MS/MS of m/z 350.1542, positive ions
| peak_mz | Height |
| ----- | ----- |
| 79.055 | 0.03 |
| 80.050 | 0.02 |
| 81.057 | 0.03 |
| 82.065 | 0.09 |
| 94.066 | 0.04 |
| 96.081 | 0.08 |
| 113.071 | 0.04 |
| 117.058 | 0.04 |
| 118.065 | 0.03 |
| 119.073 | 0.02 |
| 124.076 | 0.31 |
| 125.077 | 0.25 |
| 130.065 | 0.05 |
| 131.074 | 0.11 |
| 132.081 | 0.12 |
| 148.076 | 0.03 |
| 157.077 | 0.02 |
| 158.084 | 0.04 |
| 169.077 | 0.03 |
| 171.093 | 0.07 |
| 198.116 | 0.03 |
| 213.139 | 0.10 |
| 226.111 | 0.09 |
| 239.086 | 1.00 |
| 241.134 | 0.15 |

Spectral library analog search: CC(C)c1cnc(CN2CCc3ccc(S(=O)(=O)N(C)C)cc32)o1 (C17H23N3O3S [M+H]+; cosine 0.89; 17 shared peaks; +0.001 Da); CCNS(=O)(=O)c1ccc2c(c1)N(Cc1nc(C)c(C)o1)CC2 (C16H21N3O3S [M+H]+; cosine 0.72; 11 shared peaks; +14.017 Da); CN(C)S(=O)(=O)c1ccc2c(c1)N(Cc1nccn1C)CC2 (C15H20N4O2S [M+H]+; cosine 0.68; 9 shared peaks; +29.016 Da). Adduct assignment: [M+H]+. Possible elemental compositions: C15H17F2N7O (+1.9 ppm), C15H28NO4PS (-2.1 ppm), C17H23N3O3S (+2.6 ppm), C14H21F2N3O5 (+5.7 ppm); 61 CHNOPSFCl formulas within 10 ppm. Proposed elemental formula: C17H23N3O3S. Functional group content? aniline nitrogen; sulfonamide; benzene ring. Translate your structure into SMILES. C(c1ncc(C(C)C)o1)N1CCc2ccc(S(=O)(=O)NCC)cc21. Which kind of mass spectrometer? Bruker timsTOF Pro 2. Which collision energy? 40 eV. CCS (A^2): 182.7.
